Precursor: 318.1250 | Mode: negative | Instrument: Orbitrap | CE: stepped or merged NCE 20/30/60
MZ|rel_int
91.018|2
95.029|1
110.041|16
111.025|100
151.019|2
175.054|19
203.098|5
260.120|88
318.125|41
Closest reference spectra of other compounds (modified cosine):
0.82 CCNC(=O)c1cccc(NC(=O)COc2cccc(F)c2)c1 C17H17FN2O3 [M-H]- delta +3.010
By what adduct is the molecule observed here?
[M-H]-
Proposed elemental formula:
C16H18FN3O3
Ion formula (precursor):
C16H17FN3O3-
Contained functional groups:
amide, benzene ring, pyrazole, aryl fluoride
Structure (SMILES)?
C1COCCC1n1cc(NC(=O)COc2ccc(F)cc2)cn1
